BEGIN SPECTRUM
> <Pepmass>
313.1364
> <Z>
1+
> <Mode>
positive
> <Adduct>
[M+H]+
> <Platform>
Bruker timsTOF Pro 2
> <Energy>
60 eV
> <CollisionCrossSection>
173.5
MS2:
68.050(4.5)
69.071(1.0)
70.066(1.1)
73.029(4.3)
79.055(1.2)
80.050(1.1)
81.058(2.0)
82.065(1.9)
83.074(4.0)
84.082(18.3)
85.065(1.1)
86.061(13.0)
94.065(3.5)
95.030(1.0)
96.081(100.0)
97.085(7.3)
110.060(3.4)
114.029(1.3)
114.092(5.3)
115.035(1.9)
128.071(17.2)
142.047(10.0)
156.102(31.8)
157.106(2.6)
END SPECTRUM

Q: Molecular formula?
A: C15H18F2N2O3
Q: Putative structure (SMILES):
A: O=C(O)CCN1CCCCC1C(=O)Nc1cc(F)cc(F)c1
